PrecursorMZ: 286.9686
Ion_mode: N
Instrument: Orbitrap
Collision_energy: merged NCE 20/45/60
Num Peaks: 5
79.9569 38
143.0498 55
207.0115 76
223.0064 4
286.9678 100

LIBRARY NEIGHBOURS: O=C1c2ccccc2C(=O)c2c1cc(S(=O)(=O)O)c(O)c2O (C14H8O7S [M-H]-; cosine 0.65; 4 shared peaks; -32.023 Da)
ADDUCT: [M-H]-
FORMULA: C10H8O6S2
DIAGNOSTIC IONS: 79.9569 = SO3 radical anion
CLASS: Naphthalene sulfonic acids and derivatives
GROUPS: sulfonic acid, benzene ring
NAME: 1,5-NAPHTHALENEDISULFONIC ACID
SMILES: O=S(=O)(O)c1cccc2c(S(=O)(=O)O)cccc12
